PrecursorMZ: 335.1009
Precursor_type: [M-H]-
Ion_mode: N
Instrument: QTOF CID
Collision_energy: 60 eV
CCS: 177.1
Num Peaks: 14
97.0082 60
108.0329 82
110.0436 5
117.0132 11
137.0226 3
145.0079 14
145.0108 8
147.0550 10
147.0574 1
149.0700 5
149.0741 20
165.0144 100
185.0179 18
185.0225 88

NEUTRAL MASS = 336.1086
FORMULA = C17H15F3N2O2
SMILES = CC1CN(C(=O)Cc2cccc(C(F)(F)F)c2)c2cccnc2O1
